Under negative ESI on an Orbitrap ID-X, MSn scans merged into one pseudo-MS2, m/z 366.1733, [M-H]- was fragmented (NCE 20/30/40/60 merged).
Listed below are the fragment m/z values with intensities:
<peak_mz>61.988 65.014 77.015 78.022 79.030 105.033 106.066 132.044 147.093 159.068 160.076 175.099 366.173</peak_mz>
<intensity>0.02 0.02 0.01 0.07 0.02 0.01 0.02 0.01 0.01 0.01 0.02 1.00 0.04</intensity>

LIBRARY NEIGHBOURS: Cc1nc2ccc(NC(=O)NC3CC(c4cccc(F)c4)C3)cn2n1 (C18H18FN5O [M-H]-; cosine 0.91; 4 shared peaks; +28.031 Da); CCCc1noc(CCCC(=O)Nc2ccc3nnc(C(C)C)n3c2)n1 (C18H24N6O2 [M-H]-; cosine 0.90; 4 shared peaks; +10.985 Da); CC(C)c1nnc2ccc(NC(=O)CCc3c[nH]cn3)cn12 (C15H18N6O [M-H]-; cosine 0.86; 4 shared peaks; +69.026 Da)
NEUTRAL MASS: 367.1808
FORMULA: C20H22FN5O
PRECURSOR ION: C20H21FN5O-
FRAGMENTS: 175.099 C9H11N4-; 78.022 C4H2N2-
GROUPS: urea, benzene ring, pyridine, aryl fluoride
SMILES: c1(C(C)C)nnc2ccc(NC(=O)NC3CC(c4cccc(F)c4)C3)cn12
